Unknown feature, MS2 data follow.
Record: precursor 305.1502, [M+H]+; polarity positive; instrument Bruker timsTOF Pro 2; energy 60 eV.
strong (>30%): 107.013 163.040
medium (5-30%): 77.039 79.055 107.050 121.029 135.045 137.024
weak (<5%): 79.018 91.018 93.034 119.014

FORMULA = C16H20N2O4
SMILES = CN1CCC(CNC(=O)c2cccc3c2OCCO3)CC1=O
